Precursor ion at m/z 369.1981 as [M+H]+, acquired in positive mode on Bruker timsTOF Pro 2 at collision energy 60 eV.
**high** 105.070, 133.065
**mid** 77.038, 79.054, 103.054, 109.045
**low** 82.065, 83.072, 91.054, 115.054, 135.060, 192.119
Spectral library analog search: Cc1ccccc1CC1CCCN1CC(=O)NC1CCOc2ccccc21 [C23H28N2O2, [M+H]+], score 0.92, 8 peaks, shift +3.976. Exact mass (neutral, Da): 368.1900. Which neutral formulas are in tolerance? C16H31Cl2FN4 (-0.4 ppm), C13H27F2N6O2P (+1.9 ppm), C22H25FN2O2 (+2.2 ppm); 53 CHNOPSFCl formulas within 10 ppm. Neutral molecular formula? C22H25FN2O2. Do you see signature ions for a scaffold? 109.045 = fluorobenzyl; 91.054 = benzyl/tropylium; 77.038 = phenyl. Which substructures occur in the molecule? amide; tertiary amine; benzene ring; pyrrolidine; aryl fluoride. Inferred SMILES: c1(F)cccc(CC2CCCN2CC(=O)NC2CCOc3ccccc32)c1.
